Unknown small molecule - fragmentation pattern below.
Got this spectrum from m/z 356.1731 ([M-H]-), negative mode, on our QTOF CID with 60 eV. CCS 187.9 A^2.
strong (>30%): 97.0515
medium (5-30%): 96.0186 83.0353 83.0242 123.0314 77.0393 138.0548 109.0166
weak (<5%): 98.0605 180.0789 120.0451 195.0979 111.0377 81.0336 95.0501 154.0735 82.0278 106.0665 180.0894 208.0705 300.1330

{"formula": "C18H23N5O3", "smiles": "Cn1cnnc1NC(=O)CN1CCCCC(OCc2ccccc2)C1=O"}
